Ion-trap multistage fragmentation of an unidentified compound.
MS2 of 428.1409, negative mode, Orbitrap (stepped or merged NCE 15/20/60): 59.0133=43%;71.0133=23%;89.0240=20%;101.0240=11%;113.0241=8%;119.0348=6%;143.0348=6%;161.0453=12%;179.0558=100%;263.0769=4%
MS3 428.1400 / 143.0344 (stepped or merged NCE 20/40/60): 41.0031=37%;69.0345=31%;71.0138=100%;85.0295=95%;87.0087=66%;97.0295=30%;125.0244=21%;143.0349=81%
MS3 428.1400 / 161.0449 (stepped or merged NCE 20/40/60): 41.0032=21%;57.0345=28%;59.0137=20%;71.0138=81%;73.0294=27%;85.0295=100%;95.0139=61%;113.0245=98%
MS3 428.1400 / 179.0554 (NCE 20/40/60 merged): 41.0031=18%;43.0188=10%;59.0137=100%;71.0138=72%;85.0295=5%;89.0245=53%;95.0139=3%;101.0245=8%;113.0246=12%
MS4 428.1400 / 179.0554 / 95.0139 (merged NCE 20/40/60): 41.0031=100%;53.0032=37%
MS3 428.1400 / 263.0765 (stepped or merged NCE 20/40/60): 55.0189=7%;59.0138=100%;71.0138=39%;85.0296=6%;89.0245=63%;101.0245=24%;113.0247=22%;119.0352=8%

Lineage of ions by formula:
C15H26NO13-, minus C9H19NO9 gives C6H7O4-
C15H26NO13-, minus C9H17NO8 gives C6H9O5-
C15H26NO13-, minus C9H15NO7 gives C6H11O6-, minus CH8O4 gives C5H3O2-
C15H26NO13-, minus C5H11NO5 gives C10H15O8-
- Ionized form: [M+HCOO]-
- What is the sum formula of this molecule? C14H25NO11
- Based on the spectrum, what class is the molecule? Organic oxygen compounds / Organooxygen compounds
- Elucidated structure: CC(=O)NC1C(O)OC(CO)C(OC2OC(CO)C(O)C(O)C2O)C1O
- Name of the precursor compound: N-acetyllactosamine
